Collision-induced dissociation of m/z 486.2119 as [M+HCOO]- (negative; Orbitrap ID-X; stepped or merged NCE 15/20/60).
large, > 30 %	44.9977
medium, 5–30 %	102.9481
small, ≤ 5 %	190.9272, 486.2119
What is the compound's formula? C25H31NO6
Which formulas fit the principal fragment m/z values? 44.9977 CHO2-
What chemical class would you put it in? Lipids and lipid-like molecules > Steroids and steroid derivatives > Pregnane steroids
Structural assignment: CC(=O)OCC(=O)C12N=C(C)OC1CC1C3CCC4=CC(=O)C=CC4(C)C3C(O)CC12C
What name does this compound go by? Deflazacort
